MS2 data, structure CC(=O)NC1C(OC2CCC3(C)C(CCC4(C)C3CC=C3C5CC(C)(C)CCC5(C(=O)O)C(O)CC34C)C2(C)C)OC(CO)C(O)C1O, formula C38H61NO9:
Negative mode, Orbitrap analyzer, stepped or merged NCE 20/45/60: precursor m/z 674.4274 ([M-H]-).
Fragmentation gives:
83.0136 = 11
100.0401 = 100
101.0241 = 12
112.0402 = 21
140.0353 = 10
142.0507 = 9
202.0717 = 48
674.4263 = 18
